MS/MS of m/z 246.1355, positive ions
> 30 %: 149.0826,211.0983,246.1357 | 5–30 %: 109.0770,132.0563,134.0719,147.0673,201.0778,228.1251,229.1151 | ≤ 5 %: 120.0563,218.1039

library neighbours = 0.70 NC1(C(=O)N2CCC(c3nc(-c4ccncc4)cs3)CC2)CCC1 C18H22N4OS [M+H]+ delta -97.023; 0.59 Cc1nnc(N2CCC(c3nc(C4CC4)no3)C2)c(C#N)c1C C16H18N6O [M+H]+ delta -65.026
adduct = [M+H]+
candidate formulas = C12H15N5O (+2.3 ppm), C9H16FN5O2 (-2.4 ppm), C12H23NS2 (+4.2 ppm), C11H20ClN3O (-5.2 ppm), C7H15F4N5 (+7.6 ppm); 8 CHNOPSFCl formulas within 10 ppm
formula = C12H15N5O
fragments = 228.1251 C12H14N5+, 211.0983 C12H11N4+, 201.0778 C10H9N4O+, 149.0826 C7H9N4+, 147.0673 C7H7N4+, 134.0719 C7H8N3+, 132.0563 C7H6N3+, 109.0770 C6H9N2+
smiles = c1cnc2[nH]c(CNC(=O)C3(N)CCC3)nc2c1
name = 1-amino-N-({3H-imidazo[4,5-b]pyridin-2-yl}methyl)cyclobutane-1-carboxamide
instrument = Bruker timsTOF Pro 2
collision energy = 20 eV
ccs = 159.5
